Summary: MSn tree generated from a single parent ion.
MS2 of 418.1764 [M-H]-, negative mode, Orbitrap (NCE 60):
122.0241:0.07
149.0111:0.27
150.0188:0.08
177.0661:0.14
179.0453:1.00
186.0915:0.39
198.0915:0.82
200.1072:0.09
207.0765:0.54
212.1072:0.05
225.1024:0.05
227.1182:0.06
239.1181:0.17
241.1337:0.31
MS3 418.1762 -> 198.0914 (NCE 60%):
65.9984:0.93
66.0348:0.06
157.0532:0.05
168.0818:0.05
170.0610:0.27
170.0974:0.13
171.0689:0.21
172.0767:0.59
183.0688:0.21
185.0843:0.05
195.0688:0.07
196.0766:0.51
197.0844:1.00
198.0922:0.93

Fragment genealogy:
C24H24N3O4- -(C11H12N2O3)-> C13H12NO-
1. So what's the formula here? C24H25N3O4
2. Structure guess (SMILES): Cc1cc(C)c2[nH]c3c(c(=O)c2c1)CN(CC(=O)Nc1ccc2c(c1)OCCO2)CC3
